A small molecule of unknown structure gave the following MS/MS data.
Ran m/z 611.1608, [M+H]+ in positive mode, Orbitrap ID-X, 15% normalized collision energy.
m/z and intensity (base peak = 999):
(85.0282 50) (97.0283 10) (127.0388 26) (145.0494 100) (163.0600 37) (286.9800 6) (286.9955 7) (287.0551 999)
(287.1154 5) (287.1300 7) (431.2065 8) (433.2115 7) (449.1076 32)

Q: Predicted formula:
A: C27H30O16
Q: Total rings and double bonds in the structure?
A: 13
Q: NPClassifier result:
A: Shikimates and Phenylpropanoids > Flavonoids > Flavonols
Q: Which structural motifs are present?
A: phenol, alcohol, glycoside, benzene ring
Q: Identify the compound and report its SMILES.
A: O=c1c(OC2OC(COC3OC(CO)C(O)C(O)C3O)C(O)C(O)C2O)c(-c2ccc(O)cc2)oc2cc(O)cc(O)c12
Q: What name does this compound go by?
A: Kaempferol 3-O-gentiobioside
Q: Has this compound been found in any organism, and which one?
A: Senna alata, Tribulus terrestris, Meconopsis horridula, Meconopsis grandis and others
